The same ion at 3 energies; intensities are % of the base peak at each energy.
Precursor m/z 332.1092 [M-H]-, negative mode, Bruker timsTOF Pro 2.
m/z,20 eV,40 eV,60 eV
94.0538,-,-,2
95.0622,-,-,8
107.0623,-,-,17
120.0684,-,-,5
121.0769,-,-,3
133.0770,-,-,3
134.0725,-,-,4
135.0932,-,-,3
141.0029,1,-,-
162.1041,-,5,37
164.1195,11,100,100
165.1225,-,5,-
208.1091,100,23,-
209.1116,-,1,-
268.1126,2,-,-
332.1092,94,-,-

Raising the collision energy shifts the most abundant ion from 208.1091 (C10H14N3O2-) to 164.1195 (C9H14N3-).
- Major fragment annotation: 208.1091 C10H14N3O2-; 164.1195 C9H14N3-; 162.1041 C9H12N3-
- What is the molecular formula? C13H20FN3O4S
- Which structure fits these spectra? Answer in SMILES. Cc1nc(C2CCCN(S(=O)(=O)CCCF)C2)[nH]c1C(=O)O
